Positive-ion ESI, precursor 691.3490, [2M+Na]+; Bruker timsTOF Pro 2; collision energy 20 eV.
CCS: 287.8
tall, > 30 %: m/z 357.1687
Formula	C20H22N4O
